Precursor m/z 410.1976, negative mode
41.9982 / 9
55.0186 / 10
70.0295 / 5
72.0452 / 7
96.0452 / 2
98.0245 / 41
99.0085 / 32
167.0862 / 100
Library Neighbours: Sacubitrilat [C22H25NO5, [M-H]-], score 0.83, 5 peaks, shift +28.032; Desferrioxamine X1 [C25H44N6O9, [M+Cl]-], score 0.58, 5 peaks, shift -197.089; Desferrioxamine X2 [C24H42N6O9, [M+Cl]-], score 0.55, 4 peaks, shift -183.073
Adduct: [M-H]-
Neutral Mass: 411.2046
Candidate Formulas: C24H29NO5 (+0.7 ppm), C17H29N7O3S (-0.9 ppm), C18H35Cl2N3O3 (-1.6 ppm), C17H26F5N5O (-2.1 ppm), C18H38NO3PS2 (+4.4 ppm); 36 CHNOPSFCl formulas within 5 ppm
Formula: C24H29NO5
Precursor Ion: C24H28NO5-
Fragments: 167.0862 C13H11-, 99.0085 C4H3O3-, 98.0245 C4H4NO2-
Groups: carboxylic acid; ester; amide; benzene ring
Smiles: CCOC(=O)C(C)CC(Cc1ccc(-c2ccccc2)cc1)NC(=O)CCC(=O)O
Name: Sacubitril
Instrument: Orbitrap ID-X
Collision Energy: NCE 60
